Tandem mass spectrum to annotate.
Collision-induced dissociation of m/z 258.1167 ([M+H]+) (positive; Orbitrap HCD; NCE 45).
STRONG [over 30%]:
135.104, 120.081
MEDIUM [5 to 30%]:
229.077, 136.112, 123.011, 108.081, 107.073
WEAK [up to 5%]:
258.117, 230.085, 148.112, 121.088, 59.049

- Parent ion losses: C2H4 (ethylene) to 230.085
- Molecular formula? C12H19NO3S
- Structure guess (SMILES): C(CCS(=O)(=O)O)N(CC)c1cccc(C)c1
